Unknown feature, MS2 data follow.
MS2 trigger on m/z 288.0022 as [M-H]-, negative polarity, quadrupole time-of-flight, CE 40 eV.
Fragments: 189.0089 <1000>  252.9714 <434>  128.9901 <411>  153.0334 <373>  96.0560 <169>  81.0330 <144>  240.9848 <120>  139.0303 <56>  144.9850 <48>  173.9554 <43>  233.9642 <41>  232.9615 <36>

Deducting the [M-H]- adduct from the precursor gives 288.0022 + 1.0073 = 289.0095 Da.
Accurate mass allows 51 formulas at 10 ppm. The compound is C10H9ClFN3O2S (+2.3 ppm, 7 rings plus double bonds).
Reading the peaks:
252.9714 C9H4ClN3O2S-, loss of CH4F
240.9848 C9H6ClN2O2S-, loss of CH2FN
96.0560 C4H6N3-, loss of C6H2ClFO2S
The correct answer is 3-chloro-2-fluoro-N-(1-methyl-1H-pyrazol-3-yl)benzene-1-sulfonamide, C10H9ClFN3O2S, SMILES Cn1ccc(NS(=O)(=O)c2cccc(Cl)c2F)n1.
